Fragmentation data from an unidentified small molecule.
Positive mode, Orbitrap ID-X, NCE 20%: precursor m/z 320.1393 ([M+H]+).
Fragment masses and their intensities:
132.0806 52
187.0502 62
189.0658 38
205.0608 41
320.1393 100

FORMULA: C19H17N3O2
GROUPS: amide, benzene ring, pyridine, pyrimidine
SMILES: Cc1ccc2ncc(C(=O)N3CCc4ccccc4C3)c(=O)n2c1
